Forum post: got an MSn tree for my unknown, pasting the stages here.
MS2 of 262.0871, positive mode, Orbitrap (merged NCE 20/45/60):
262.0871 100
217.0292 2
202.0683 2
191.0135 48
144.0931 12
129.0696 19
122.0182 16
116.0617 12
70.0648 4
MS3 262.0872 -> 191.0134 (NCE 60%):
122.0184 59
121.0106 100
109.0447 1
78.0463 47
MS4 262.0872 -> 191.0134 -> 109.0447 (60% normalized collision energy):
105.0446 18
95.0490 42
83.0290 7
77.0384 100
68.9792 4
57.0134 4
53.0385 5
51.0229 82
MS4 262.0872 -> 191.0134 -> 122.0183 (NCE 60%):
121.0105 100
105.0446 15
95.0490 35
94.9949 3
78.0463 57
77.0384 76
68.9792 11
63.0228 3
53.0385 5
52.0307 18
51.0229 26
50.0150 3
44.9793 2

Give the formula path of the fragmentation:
C12H15F3NS+ -(C4H9N)-> C8H6F3S+ -(CF3)-> C7H6S+
How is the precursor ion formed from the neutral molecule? [M+H]+. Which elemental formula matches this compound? C12H14F3NS. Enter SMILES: FC(F)(F)Sc1ccc(C2CCCNC2)cc1.
